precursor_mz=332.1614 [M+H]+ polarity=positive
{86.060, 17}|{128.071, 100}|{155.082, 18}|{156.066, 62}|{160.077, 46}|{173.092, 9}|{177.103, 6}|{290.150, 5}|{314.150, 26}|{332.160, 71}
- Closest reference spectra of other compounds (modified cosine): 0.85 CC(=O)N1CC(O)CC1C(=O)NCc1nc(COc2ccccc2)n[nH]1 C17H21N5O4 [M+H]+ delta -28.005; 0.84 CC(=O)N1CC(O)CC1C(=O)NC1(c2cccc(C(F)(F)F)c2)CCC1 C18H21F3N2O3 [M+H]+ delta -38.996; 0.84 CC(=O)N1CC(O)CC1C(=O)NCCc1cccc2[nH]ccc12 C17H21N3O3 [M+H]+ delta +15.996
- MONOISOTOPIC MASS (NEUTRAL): 331.1532
- Candidate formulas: C18H17N7 (-1.3 ppm), C17H27ClFNS (+1.3 ppm), C17H21N3O4 (+2.8 ppm), C10H26N3O7P (+9.9 ppm); 44 CHNOPSFCl formulas within 10 ppm
- Identify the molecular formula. C17H21N3O4
- Fragment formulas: 314.150 C17H20N3O3+; 160.077 C10H10NO+; 156.066 C7H10NO3+; 155.082 C7H11N2O2+; 128.071 C6H10NO2+
- Compound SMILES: CC(=O)N1CC(O)CC1C(=O)NCCc1nc2c(C)cccc2o1
- Which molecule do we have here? (2R,4R)-1-acetyl-4-hydroxy-N-[2-(4-methyl-1,3-benzoxazol-2-yl)ethyl]pyrrolidine-2-carboxamide
- Which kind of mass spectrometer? Bruker timsTOF Pro 2
- Collision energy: 20 eV
- Collision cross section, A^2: 172.5
